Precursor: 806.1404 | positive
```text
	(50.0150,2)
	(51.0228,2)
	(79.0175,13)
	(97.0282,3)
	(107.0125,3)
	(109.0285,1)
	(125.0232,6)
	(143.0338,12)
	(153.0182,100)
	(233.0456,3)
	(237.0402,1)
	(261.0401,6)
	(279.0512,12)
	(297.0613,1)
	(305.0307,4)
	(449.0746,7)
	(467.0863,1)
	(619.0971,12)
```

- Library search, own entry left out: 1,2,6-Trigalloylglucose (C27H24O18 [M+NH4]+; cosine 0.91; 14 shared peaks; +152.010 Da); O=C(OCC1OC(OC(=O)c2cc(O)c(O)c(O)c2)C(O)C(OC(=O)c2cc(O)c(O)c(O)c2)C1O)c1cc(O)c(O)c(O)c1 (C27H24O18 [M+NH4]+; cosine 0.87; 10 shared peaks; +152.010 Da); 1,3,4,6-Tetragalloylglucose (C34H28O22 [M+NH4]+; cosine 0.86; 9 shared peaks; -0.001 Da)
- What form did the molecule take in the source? [M+NH4]+
- Which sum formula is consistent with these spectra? C34H28O22
- What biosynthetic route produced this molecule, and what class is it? Shikimates and Phenylpropanoids / Phenolic acids (C6-C1) / Gallotannins
- Moieties: ester, phenol, alcohol, benzene ring
- Translate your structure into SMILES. Oc1cc(C(=O)OC2OC(COC(=O)c3cc(O)c(O)c(O)c3)C(OC(=O)c3cc(O)c(O)c(O)c3)C(O)C2OC(=O)c2cc(O)c(O)c(O)c2)cc(O)c1O
- Chemical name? 1,2,4,6-tetragalloylglucose
- Instrument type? Orbitrap ID-X
- Energy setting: NCE 15/20/60 merged
